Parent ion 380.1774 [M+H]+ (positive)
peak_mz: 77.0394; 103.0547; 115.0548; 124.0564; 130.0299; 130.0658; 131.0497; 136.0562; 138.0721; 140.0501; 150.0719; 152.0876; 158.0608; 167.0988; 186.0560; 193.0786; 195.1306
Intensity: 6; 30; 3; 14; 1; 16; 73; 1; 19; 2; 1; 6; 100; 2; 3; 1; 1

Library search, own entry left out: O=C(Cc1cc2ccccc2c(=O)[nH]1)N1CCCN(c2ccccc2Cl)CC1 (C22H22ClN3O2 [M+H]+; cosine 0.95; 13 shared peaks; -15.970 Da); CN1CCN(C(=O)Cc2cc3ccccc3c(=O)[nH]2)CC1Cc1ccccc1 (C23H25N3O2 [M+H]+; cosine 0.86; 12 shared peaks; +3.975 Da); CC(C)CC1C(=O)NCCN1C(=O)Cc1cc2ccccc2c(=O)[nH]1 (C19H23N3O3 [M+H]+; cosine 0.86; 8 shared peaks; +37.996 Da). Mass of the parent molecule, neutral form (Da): 379.1696. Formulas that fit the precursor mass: C13H25N5O8 (-0.5 ppm), C22H22FN3O2 (+1.4 ppm), C17H20F3N7 (-8.2 ppm), C16H29NO7S (+9.6 ppm); 81 CHNOPSFCl formulas within 10 ppm. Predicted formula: C22H22FN3O2. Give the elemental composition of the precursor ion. C22H23FN3O2+. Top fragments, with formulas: 138.0721 C8H9FN+; 124.0564 C7H7FN+; 103.0547 C8H7+. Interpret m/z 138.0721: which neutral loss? C14H14N2O2. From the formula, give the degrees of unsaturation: 13. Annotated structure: O=C(Cc1cc2ccccc2c(=O)[nH]1)N1CCCN(c2ccccc2F)CC1. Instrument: Bruker timsTOF Pro 2. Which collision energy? 60 eV. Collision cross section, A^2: 183.9.
